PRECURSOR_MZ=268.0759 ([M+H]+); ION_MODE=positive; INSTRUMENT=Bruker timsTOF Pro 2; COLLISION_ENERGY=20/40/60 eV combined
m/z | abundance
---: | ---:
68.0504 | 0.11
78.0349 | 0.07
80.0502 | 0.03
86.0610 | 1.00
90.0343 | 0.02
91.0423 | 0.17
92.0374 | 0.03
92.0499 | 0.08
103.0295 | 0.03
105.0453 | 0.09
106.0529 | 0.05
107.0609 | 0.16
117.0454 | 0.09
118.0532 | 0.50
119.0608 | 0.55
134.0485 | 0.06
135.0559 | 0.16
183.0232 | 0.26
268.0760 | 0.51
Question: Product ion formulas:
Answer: 183.0232 C7H7N2O2S+, 119.0608 C7H7N2+, 118.0532 C7H6N2+, 91.0423 C6H5N+, 86.0610 C4H8NO+
Question: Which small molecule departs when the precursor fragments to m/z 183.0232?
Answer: C4H7NO
Question: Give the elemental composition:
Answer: C11H13N3O3S
Question: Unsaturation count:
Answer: 7
Question: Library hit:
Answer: 5-{[(3R)-3-hydroxypyrrolidin-1-yl]sulfonyl}-2-methylpyridine-3-carbonitrile
Question: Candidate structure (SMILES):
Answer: Cc1ncc(S(=O)(=O)N2CCC(O)C2)cc1C#N
